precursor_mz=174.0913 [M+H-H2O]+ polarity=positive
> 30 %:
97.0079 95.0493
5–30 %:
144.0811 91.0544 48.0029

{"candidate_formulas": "C11H13NO2 (-0.2 ppm), C6H14ClN5 (+4.3 ppm)", "formula": "C11H13NO2", "neutral_losses": "CH2O (formaldehyde) to 144.0811", "groups": "carboxylic acid; aniline nitrogen; benzene ring; pyrrolidine", "smiles": "O=C(O)C1CCN(c2ccccc2)C1", "instrument": "Orbitrap ID-X", "collision_energy": "NCE 60"}
